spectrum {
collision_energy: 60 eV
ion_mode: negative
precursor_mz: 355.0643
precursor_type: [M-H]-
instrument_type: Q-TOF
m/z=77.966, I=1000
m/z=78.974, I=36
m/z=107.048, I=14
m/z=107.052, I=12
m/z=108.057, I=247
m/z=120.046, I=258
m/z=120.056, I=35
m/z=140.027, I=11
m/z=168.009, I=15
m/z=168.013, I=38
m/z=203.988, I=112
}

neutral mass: 356.0710
precursor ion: C14H16ClN4O3S-
fragments: 168.013 C7H6NO2S-, 120.056 C6H6N3-, 108.057 C5H6N3-, 78.974 HNO2S-, 77.966 NO2S-
formula: C14H17ClN4O3S
rdbe: 8
groups: sulfonamide, benzene ring, aryl chloride
smiles: Cc1cccc(Cl)c1S(=O)(=O)NCC1CCOC1c1ncn[nH]1
name: 2-chloro-6-methyl-N-{[(2S,3S)-2-(1H-1,2,4-triazol-5-yl)oxolan-3-yl]methyl}benzene-1-sulfonamide
